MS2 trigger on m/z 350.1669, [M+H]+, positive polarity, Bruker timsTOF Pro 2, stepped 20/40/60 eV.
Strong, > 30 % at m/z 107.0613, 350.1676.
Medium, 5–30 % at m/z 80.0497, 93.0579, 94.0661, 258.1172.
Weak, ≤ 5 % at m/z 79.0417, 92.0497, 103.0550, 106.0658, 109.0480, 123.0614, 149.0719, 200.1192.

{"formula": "C21H20FN3O", "smiles": "O=C(CCc1ccccc1F)N(Cc1ccncc1)Cc1cccnc1"}
